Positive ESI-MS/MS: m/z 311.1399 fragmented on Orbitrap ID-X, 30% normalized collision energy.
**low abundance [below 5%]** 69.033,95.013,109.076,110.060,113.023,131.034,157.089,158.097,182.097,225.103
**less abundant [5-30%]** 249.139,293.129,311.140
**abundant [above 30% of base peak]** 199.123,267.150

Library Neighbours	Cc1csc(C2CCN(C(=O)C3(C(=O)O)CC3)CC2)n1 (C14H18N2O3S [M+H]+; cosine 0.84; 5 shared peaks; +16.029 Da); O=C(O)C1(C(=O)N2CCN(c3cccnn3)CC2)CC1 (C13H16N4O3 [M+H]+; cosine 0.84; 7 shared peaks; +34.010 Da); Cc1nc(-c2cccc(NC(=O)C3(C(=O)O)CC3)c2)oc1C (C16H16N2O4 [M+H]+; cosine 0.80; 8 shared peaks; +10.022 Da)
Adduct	[M+H]+
Formula	C18H18N2O3
Precursor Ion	C18H19N2O3+
Smiles	Cc1ccc(Cc2ccccn2)cc1NC(=O)C1(C(=O)O)CC1
